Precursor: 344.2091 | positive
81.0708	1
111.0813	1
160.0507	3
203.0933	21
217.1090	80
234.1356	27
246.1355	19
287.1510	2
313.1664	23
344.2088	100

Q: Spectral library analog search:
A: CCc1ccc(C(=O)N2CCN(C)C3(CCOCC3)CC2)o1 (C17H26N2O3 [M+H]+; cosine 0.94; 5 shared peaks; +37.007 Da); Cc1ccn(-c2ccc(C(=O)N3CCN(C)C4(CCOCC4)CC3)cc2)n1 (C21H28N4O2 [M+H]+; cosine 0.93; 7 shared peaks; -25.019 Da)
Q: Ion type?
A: [M+H]+
Q: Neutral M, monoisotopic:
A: 343.2008
Q: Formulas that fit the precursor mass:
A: C18H25N5O2 (+2.9 ppm), C14H30FNO7 (+3.5 ppm), C13H31FN3O4P (-5.2 ppm), C13H25F4N5O (+6.7 ppm), C15H26F5N3 (-8.3 ppm); 27 CHNOPSFCl formulas within 10 ppm
Q: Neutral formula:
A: C18H25N5O2
Q: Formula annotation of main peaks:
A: 313.1664 C17H21N4O2+; 246.1355 C12H16N5O+; 234.1356 C11H16N5O+; 217.1090 C11H13N4O+; 203.0933 C10H11N4O+
Q: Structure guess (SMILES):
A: Cc1[nH]nc2ncc(C(=O)N3CCN(C)C4(CCOCC4)CC3)cc12
Q: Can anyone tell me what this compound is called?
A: 7-methyl-10-{3-methyl-2H-pyrazolo[3,4-b]pyridine-5-carbonyl}-3-oxa-7,10-diazaspiro[5.6]dodecane
Q: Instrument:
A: Bruker timsTOF Pro 2
Q: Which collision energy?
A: 20 eV
Q: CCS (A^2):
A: 184.6
